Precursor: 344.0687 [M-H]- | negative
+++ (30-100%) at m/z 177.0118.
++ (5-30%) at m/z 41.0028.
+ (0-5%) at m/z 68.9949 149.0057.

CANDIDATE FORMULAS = C14H14F3N3O2S (+0.3 ppm), C8H14ClF2N7O4 (-1.2 ppm), C16H18ClF2NOS (-1.7 ppm), C11H12F5N3O4 (+3.4 ppm); 49 CHNOPSFCl formulas within 5 ppm
FORMULA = C14H14F3N3O2S
FRAGMENTS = 41.0028 C2HO-
SMILES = CC(Cn1nc(-c2cccs2)ccc1=O)C(=O)NCC(F)(F)F
INSTRUMENT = Orbitrap ID-X
COLLISION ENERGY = NCE 60
